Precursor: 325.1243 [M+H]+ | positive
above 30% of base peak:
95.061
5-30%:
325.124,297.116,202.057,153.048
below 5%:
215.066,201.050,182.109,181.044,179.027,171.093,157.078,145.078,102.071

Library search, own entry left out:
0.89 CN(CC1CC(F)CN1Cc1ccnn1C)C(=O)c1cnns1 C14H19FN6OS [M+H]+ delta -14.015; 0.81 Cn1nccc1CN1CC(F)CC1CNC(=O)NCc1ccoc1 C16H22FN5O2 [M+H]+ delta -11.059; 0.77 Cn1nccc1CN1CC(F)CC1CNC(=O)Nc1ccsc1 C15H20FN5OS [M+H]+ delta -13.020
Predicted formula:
C13H17FN6OS
Which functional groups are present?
amide; tertiary amine; pyrrolidine; pyrazole
Compound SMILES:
Cn1nccc1CN1CC(F)CC1CNC(=O)c1cnns1
Which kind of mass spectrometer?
Bruker timsTOF Pro 2
Which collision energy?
20 eV
CCS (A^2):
171.2
